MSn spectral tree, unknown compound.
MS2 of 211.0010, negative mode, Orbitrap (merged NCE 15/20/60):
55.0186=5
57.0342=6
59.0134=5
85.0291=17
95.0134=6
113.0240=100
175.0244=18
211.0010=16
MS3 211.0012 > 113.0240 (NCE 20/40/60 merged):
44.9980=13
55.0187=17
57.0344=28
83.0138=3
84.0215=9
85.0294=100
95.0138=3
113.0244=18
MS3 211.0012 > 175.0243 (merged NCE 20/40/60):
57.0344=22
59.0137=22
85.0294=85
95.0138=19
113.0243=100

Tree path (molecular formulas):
C6H8ClO6- -(CH3ClO3)-> C5H5O3-
C6H8ClO6- -(ClH)-> C6H7O6-
Adduct: [M+Cl]-
Formula: C6H8O6
Class: Gamma butyrolactones
Np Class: Carbohydrates; Saccharides; Monosaccharides
Name: D-Glucurono-3,6-lactone
Smiles: O=CC(O)C1OC(=O)C(O)C1O
Reported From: Homo sapiens
